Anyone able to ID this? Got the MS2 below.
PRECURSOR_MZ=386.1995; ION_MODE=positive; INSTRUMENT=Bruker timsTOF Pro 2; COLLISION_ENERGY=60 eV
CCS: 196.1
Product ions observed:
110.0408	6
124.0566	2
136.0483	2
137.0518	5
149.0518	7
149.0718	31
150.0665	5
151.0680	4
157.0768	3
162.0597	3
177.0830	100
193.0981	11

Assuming [M+H]+, subtracting the adduct gives 386.1995 - 1.0073 = 385.1922 Da for the neutral.
Only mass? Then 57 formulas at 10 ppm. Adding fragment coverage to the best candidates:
C17H25F2N5O3 -0.8 ppm, 96%
C20H24FN5O2 +2.1 ppm, 96%
C18H29FN3O3P -2.2 ppm, 96%
Candidates C20H24FN5O2 and C17H25F2N5O3 explain the spectrum equally; C20H24FN5O2 is correct (+2.1 ppm, RDBE 11).
Explained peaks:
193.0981 C10H13N2O2+, loss of C10H12FN3
177.0830 C10H10FN2+, loss of C10H15N3O2
150.0665 C7H8N3O+, loss of C13H17FN2O
149.0518 C8H6FN2+, loss of C12H19N3O2
137.0518 C7H6FN2+, loss of C13H19N3O2
Product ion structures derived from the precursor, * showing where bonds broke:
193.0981 *C(=O)c1nn(C)c2c1CC(C)OC2C
177.0830 *CCc1nc2c(F)cccc2n1C
149.0518 *c1nc2c(F)cccc2n1C
137.0518 *c1nc2c(F)cccc2n1*
The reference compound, CC1Cc2c(C(=O)NCCc3nc4c(F)cccc4n3C)nn(C)c2C(C)O1, has the formula C20H24FN5O2.
